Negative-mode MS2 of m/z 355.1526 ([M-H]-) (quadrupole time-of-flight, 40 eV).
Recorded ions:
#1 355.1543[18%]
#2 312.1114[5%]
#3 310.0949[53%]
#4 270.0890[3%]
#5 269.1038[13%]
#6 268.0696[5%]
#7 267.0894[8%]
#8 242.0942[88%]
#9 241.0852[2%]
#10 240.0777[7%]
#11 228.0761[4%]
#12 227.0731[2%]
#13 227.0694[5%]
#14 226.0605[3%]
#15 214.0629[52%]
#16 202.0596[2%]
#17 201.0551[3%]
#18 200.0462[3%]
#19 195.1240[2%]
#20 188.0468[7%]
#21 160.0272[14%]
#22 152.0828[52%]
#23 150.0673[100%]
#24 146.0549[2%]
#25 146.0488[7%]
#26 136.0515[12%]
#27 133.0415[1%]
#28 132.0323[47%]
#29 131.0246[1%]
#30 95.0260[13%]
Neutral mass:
356.1597
Any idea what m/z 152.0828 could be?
C7H10N3O-
Neutral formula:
C17H20N6O3
Calculate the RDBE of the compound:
11
In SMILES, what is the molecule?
CN(C)c1noc(C2CCN(C(=O)c3ccc4[nH]c(=O)[nH]c4c3)CC2)n1
